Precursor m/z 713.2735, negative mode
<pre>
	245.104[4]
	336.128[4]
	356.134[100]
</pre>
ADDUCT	[2M-H]-
NEUTRAL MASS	357.1413
FORMULA	C15H18F3N5O2
SMILES	O=C(Nc1cncnc1N1CCCC1)C1CC(=O)N(CC(F)(F)F)C1
INSTRUMENT	Bruker timsTOF Pro 2
COLLISION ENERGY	40 eV
CCS	247.1
